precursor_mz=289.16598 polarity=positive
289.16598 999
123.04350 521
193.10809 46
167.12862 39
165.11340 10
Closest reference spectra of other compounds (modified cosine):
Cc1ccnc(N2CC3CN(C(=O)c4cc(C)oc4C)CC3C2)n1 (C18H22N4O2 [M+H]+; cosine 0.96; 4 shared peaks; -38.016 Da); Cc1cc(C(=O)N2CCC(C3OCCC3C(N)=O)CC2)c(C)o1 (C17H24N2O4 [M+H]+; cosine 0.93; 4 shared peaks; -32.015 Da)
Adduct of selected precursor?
[M+H]+
What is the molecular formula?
C15H20N4O2
SMILES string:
Cc1cc(C(=O)N2CCN(c3nccn3C)CC2)c(C)o1
MS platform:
Orbitrap ID-X
Energy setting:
20% (normalized)
